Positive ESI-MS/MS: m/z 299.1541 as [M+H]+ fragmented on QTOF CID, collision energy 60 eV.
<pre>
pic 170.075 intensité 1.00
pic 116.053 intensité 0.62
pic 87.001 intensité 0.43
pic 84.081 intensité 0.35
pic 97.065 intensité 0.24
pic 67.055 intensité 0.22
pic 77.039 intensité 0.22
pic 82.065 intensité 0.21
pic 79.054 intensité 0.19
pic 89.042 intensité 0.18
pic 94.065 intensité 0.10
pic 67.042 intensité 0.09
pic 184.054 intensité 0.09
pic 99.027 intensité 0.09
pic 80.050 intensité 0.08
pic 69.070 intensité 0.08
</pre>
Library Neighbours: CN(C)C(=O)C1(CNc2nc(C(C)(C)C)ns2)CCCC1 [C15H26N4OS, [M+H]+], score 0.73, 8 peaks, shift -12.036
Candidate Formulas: C14H28Cl2O2 (+0.6 ppm), C13H22N4O2S (+1.6 ppm), C10H21ClF2N6 (-5.4 ppm), C12H26O6S (+6.1 ppm), C20H23Cl (-6.7 ppm); 27 CHNOPSFCl formulas within 10 ppm
Formula: C13H22N4O2S
Groups: amide
Smiles: CC(C)(C)c1nsc(NCC2(C(N)=O)CCOCC2)n1
